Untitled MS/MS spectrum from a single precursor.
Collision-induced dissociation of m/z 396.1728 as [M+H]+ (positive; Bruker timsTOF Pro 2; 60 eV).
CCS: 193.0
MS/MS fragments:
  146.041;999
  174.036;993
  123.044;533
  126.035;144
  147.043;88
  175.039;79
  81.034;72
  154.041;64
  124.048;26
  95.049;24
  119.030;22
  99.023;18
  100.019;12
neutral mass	395.1645
formula	C22H22FN3O3
smiles	c1c(C)oc(C)c1C(=O)NC1CCN(C(=O)c2cc(F)cc3cccnc23)CC1
